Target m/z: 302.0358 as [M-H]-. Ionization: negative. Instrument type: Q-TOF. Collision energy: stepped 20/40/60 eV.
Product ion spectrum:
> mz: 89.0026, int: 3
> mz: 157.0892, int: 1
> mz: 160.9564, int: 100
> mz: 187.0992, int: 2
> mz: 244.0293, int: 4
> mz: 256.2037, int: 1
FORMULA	C13H15Cl2NO3
SMILES	O=C(COc1ccc(Cl)cc1Cl)NCC1(CO)CC1
